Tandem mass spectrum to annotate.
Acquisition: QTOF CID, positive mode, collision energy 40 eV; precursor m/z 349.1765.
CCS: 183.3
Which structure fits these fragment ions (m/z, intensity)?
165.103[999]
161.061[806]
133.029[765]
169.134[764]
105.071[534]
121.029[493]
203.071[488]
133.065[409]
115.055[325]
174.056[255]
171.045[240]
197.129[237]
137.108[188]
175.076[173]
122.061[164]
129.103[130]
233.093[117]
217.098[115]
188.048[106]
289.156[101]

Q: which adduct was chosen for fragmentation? [M+H]+. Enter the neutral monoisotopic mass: 348.1685. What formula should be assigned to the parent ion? C18H25N2O5+. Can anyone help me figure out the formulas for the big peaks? 161.061 C10H9O2+, 133.029 C8H5O2+, 105.071 C8H9+. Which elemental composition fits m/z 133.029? C8H5O2+. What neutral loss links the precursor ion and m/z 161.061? C8H16N2O3. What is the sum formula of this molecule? C18H24N2O5. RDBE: 8. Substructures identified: amide; methoxy; benzene ring; piperazine. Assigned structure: c1cccc(OCC=C)c1C(=O)N1CCN(C(=O)C(OC)OC)CC1.
